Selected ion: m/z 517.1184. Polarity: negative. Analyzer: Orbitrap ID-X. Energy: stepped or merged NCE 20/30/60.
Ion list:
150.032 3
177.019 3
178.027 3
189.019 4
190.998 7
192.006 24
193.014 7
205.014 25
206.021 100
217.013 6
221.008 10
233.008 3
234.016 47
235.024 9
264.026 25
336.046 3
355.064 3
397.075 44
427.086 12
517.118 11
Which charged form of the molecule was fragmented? [M-H]-
Molecule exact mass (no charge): 518.1272
MolecularFormula: C21H26O15
Calculated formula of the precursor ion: C21H25O15-
For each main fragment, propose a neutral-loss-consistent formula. 427.086 C18H19O12-; 397.075 C17H17O11-; 264.026 C12H8O7-; 234.016 C11H6O6-; 221.008 C10H5O6-; 206.021 C10H6O5-; 205.014 C10H5O5-; 192.006 C9H4O5-
Name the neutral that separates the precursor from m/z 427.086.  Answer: C3H6O3
Q: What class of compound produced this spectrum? Coumarins and derivatives / Coumarin glycosides
Structure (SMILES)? O=c1ccc2c(O)c(C3OC(CO)C(O)C(O)C3O)c(O)c(OC3OC(CO)C(O)C(O)C3O)c2o1
